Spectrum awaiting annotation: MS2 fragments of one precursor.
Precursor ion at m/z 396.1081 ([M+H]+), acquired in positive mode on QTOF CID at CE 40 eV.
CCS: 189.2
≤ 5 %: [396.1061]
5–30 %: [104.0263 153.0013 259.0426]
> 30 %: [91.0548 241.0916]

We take [M+H]+, so the intact neutral weighs 396.1081 - 1.0073 = 395.1008 Da.
formula_candidates=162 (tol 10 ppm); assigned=C19H19F2NO4S; error=+1.4 ppm; rdbe=10
Peak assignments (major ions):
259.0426 C14H11O3S+, loss of C5H9F2NO
91.0548 C4H8FO+, loss of C15H12FNO3S
What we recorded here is 3-(2,2-difluoroethoxy)-1-(3-phenylmethanesulfonylbenzoyl)azetidine, with formula C19H19F2NO4S and SMILES O=C(c1cccc(S(=O)(=O)Cc2ccccc2)c1)N1CC(OCC(F)F)C1.
